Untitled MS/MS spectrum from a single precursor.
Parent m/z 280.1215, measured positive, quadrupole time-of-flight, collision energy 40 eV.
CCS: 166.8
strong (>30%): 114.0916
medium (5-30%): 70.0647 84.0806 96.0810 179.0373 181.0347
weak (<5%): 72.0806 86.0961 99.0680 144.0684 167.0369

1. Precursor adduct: [M+H]+
2. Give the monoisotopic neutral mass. 279.1138
3. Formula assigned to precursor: C14H19ClN3O+
4. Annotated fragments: 179.0373 C9H8ClN2+, 114.0916 C6H12NO+, 96.0810 C6H10N+, 84.0806 C5H10N+, 70.0647 C4H8N+
5. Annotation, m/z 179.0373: C9H8ClN2+
6. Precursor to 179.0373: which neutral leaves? C5H11NO
7. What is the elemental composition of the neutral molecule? C14H18ClN3O
8. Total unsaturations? 7
9. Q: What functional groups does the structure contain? tertiary amine; benzene ring; morpholine; imidazole; aryl chloride
10. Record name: 5-chloro-1-methyl-2-[(2-methylmorpholin-4-yl)methyl]-1H-1,3-benzodiazole
11. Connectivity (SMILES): Cn1c(CN2CCOC(C)C2)nc2cc(Cl)ccc21
